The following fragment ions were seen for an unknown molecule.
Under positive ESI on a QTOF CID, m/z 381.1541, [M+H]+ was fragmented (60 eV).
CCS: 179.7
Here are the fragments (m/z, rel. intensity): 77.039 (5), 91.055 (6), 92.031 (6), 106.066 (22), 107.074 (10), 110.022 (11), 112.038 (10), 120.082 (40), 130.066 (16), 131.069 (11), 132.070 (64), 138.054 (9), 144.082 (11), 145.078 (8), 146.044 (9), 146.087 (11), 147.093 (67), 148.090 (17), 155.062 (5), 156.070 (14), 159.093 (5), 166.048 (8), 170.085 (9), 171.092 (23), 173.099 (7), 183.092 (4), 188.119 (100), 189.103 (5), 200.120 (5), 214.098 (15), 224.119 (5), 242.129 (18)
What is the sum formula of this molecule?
C18H19F3N4O2
2D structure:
Cc1ccc(-n2nc(C)cc2NC(=O)C2CC(=O)N(CC(F)(F)F)C2)cc1
